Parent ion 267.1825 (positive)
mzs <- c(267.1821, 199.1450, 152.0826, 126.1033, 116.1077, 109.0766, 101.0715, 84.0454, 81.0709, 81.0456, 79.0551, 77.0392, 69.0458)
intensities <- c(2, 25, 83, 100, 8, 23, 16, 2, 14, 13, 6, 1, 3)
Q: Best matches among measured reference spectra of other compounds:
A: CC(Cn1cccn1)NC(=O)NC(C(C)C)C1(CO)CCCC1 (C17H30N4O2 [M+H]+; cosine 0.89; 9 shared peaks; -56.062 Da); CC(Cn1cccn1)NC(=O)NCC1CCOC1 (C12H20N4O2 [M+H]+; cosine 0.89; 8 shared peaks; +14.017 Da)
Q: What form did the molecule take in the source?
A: [M+H]+
Q: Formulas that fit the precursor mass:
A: C11H27N2O3P (-2.7 ppm), C12H27ClN2O2 (-3.3 ppm), C13H22N4O2 (+3.6 ppm), C10H26N4O2S (-9.1 ppm); 7 CHNOPSFCl formulas within 10 ppm
Q: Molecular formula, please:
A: C13H22N4O2
Q: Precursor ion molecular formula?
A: C13H23N4O2+
Q: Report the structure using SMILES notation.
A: CC(Cn1cccn1)NC(=O)NC1CCC(O)CC1
Q: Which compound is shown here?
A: 1-(4-hydroxycyclohexyl)-3-[1-(1H-pyrazol-1-yl)propan-2-yl]urea
Q: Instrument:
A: Bruker timsTOF Pro 2
Q: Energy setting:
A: 20/40/60 eV combined
Q: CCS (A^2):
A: 167.8
